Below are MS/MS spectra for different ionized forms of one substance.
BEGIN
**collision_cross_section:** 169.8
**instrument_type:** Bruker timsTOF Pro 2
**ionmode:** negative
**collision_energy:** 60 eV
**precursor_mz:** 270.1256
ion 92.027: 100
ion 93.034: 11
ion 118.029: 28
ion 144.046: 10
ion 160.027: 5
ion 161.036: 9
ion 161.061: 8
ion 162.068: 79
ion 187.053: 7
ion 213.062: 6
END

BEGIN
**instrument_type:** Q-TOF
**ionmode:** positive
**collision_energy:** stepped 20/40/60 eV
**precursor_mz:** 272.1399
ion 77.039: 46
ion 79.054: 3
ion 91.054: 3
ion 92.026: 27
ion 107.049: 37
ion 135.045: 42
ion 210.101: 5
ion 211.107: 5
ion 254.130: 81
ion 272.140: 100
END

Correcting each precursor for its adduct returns 271.1329 from 270.1256 as [M-H]-, 271.1326 from 272.1399 as [M+H]+.
Predicted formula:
C15H17N3O2
Which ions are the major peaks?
from the [M-H]- precursor, 162.068 C8H8N3O-, 118.029 C7H4NO-, 93.034 C6H5O-
SMILES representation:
COc1cccc(C(=O)Nc2[nH]nc(C3CC3)c2C)c1
